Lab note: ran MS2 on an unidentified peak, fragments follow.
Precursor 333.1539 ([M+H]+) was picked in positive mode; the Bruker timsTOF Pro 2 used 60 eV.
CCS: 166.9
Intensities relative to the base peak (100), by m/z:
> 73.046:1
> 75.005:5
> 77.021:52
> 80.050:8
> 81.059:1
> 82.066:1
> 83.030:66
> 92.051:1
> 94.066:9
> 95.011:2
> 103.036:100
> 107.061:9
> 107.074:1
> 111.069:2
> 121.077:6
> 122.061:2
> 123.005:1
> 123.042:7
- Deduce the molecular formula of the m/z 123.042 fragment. C5H6F3+
- Suggest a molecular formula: C14H19F3N4O2
- Functional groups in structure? amide, methoxy, pyrrolidine, trifluoromethyl
- Suggested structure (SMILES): COC1CN(C(=O)C2(C(F)(F)F)CCC2)CC1c1cn(C)nn1
- Common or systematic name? 4-[(3S,4S)-4-methoxy-1-[1-(trifluoromethyl)cyclobutanecarbonyl]pyrrolidin-3-yl]-1-methyl-1H-1,2,3-triazole
